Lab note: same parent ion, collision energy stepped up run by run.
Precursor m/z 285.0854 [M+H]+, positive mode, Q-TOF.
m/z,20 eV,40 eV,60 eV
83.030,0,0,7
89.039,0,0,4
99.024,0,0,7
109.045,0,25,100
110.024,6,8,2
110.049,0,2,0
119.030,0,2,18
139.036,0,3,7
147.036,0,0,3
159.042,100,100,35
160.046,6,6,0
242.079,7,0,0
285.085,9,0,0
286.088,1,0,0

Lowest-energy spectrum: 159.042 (C8H6F3+) on top. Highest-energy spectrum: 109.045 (C7H6F+) on top.
Question: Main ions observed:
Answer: 159.042 C8H6F3+, 119.030 C8H4F+, 109.045 C7H6F+
Question: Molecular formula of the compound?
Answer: C13H11F3N2O2
Question: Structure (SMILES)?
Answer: Cc1nc(C(=O)NCc2ccc(C(F)(F)F)cc2)co1
